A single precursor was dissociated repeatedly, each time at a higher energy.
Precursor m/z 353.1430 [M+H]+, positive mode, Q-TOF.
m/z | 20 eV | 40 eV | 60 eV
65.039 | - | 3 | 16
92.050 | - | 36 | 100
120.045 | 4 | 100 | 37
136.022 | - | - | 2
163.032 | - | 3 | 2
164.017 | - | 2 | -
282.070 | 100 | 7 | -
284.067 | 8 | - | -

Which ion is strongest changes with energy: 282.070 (C15H12N3OS+) at the low end, 92.050 (C6H6N+) at the high end.
formula: C19H20N4OS
smiles: Cc1cnccc1C(=O)Nc1nc2ccc(CN(C)C3CC3)cc2s1
